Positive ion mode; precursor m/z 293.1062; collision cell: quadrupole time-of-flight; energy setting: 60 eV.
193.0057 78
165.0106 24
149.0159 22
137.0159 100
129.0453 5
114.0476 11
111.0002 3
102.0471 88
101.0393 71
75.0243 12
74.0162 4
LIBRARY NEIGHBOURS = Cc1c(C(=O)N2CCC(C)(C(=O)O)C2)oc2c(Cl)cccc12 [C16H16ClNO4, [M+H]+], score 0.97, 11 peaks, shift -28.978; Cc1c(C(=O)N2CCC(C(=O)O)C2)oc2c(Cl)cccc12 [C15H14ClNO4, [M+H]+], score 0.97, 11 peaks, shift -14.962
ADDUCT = [M+H]+
FORMULA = C15H17ClN2O2
PRECURSOR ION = C15H18ClN2O2+
SMILES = Cc1c(C(=O)N2CCCC(N)C2)oc2ccc(Cl)cc12
